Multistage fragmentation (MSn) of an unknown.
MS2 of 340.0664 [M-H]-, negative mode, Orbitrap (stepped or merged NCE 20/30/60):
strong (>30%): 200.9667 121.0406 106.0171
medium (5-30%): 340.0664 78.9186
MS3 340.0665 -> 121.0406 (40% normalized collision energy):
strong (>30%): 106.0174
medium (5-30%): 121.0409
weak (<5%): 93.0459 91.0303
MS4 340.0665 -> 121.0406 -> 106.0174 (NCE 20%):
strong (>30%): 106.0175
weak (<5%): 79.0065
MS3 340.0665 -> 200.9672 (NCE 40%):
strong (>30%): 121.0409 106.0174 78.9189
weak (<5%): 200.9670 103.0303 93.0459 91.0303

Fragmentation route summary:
C14H19BrN3O2- -(C8H14BrNO)-> C6H5N2O- -(CH3)-> C5H2N2O-
C14H19BrN3O2- -(C8H13NO)-> C6H6BrN2O-
FORMULA	C14H20BrN3O2
SMILES	c1(NC(=O)NCC2(C(C)C)CC2)cc(=O)n(C)cc1Br
